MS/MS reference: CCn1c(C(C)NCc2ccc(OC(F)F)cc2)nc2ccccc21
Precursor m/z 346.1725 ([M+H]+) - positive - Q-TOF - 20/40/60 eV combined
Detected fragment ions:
- BIG PEAKS, >30%: 119.061 147.092 173.108
- MID-SIZE PEAKS, 5-30%: 92.050 107.050 145.077 157.046 346.173
CCS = 171.6
